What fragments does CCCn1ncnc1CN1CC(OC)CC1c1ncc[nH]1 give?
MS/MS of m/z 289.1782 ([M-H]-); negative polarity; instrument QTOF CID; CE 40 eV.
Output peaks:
strong: m/z 83.0617, 119.0618, 144.0572, 146.0728
medium: m/z 117.0460, 132.0571, 110.0725, 93.0462, 80.0381, 255.1369, 131.0492, 106.0534
weak: m/z 135.0679, 134.0724, 105.0464, 66.0351, 93.0204, 178.0985, 215.1052
